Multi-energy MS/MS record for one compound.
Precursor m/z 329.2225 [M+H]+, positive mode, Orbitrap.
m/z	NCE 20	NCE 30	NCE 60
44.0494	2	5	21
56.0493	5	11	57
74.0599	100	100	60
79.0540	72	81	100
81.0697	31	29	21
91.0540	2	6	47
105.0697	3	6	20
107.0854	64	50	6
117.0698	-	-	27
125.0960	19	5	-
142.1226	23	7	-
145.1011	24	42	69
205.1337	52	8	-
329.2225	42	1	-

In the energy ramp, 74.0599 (C3H8NO+) starts as the base peak and 79.0540 (C6H7+) ends as it.
- What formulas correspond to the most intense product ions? 205.1337 C12H17N2O+; 145.1011 C11H13+; 142.1226 C8H16NO+; 125.0960 C8H13O+; 117.0698 C9H9+; 107.0854 C8H11+; 105.0697 C8H9+; 91.0540 C7H7+
- Proposed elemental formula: C20H28N2O2
- Structural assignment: CC1(C)CC(NC(=O)NC2CCOC(C3CC3)C2)c2ccccc21
